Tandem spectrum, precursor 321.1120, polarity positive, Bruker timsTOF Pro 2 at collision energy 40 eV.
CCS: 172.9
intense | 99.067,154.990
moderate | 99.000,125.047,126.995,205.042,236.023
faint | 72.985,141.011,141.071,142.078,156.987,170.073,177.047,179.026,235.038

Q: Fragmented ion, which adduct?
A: [M+H]+
Q: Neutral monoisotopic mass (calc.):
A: 320.1040
Q: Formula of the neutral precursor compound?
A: C15H17ClN4O2
Q: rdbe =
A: 9
Q: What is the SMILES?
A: c1(OC2CCCC2)ccc(Cl)cc1C(=O)Nc1nncn1C
Q: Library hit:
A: 5-chloro-2-(cyclopentyloxy)-N-(4-methyl-4H-1,2,4-triazol-3-yl)benzamide
